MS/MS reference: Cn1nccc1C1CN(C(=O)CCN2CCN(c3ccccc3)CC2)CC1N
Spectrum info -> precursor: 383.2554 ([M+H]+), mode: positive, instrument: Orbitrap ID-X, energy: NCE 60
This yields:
strong (>30%): 70.0650 [C4H8N+] 132.0807 [C9H10N+] 175.1231 [C11H15N2+]
medium (5-30%): 42.0339 [C2H4N+] 104.0494 [C7H6N+] 160.0995 [C10H12N2+]
